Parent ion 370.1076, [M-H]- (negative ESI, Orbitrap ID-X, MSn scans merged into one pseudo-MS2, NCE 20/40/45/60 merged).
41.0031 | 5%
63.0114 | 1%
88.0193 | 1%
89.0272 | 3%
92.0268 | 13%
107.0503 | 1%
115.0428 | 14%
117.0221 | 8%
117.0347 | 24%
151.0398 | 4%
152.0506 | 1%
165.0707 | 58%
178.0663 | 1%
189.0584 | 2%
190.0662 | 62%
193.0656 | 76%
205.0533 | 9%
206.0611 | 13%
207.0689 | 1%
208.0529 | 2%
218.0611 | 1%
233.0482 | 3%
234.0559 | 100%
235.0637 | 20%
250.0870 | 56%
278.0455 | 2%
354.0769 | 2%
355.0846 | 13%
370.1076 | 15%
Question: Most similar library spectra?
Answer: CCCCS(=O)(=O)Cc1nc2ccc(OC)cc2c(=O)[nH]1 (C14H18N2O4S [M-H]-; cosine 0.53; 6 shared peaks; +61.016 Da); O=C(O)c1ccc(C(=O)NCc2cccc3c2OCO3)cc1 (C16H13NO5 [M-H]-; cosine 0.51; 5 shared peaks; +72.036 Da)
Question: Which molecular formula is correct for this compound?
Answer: C23H17NO4
Question: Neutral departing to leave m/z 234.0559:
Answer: C8H8O2
Question: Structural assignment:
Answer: COc1cccc(C(=O)Nc2oc3ccccc3c(=O)c2-c2ccccc2)c1
